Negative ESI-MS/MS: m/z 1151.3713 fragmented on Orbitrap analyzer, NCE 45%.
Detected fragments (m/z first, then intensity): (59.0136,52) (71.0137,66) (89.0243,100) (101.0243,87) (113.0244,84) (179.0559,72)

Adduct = [M-H]-
Neutral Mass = 1152.3803
Precursor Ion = C42H71O36-
Fragments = 179.0559 C6H11O6-; 113.0244 C5H5O3-; 101.0243 C4H5O3-; 89.0243 C3H5O3-; 71.0137 C3H3O2-; 59.0136 C2H3O2-
Diagnostic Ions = 113.0244 = hexuronic-acid or hexose ring fragment; 59.0136 = acetate or sugar cross-ring ion
Formula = C42H72O36
Rdbe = 7
Class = Organooxygen compounds
Groups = alcohol; glycoside
Smiles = OCC1OC(OC2(COC3(COC4(COC5(COC6(COC7(CO)OC(CO)C(O)C7O)OC(CO)C(O)C6O)OC(CO)C(O)C5O)OC(CO)C(O)C4O)OC(CO)C(O)C3O)OC(CO)C(O)C2O)C(O)C(O)C1O
Name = 1-Kestoheptaose
